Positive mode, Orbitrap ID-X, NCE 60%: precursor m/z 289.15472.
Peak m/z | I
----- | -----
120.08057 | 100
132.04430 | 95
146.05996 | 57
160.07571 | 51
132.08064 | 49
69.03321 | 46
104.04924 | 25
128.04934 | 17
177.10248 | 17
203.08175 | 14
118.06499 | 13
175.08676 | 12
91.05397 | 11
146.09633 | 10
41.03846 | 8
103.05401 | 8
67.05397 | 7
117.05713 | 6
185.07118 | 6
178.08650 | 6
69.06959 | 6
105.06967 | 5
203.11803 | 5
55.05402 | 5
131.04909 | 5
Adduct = [M+H]+
Formula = C16H20N2O3
Smiles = CC1OCCC1C(=O)Nc1ccc2c(c1)C(=O)N(C)CC2
